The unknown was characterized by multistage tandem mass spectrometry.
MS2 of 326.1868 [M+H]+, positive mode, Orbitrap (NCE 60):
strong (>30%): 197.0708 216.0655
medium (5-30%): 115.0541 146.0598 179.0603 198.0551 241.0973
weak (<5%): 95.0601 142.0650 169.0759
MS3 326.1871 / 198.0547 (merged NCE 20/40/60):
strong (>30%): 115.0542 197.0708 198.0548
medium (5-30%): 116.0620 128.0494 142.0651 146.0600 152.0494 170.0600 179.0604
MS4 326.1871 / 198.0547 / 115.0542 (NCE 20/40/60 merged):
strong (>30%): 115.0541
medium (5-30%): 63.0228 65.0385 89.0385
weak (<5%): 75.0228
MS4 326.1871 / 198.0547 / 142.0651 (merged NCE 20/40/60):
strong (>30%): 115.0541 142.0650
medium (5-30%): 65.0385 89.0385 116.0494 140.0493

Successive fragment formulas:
C19H24N3O2+, minus C7H16N2 gives C12H8NO2+, minus C2O2 gives C10H8N+
- Formula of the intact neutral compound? C19H23N3O2
- Elucidated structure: CCN(CCNC(=O)c1ccc(-c2ccccc2)[nH]c1=O)C1CC1
